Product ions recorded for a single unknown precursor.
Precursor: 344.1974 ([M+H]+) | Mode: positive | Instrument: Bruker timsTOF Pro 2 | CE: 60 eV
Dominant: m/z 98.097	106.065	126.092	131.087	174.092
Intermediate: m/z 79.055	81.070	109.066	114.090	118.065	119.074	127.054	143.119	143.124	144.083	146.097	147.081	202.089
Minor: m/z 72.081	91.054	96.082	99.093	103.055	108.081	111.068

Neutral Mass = 343.1896
Formula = C19H25N3O3
Smiles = c1cc(N2CCCC2=O)ccc1CC(=O)N1CC(C(N)=O)CCC1C
